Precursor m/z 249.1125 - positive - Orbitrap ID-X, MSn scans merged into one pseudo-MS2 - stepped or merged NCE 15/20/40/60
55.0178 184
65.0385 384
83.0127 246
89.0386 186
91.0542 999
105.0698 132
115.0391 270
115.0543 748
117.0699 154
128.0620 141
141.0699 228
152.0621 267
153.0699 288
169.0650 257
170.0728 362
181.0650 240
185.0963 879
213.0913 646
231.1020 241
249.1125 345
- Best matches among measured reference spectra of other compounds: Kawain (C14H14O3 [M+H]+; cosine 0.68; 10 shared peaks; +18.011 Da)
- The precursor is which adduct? [M+H]+
- Formula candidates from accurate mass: C14H16O4 (+1.5 ppm), C12H18F2OS (+2.3 ppm), C11H17FO5 (-3.1 ppm), C9H17ClN4O2 (+4.9 ppm); 7 CHNOPSFCl formulas within 5 ppm
- Provide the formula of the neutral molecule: C14H16O4
- Metabolite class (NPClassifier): Shikimates and Phenylpropanoids; Styrylpyrones
- Moieties: lactone, alcohol, methoxy, benzene ring
- Structure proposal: C1(OC)=CC(=O)OC(CCc2ccccc2)C1O
- Proposed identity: (+)-Dihydrokawain-5-ol
- Exam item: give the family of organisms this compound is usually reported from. Piperaceae
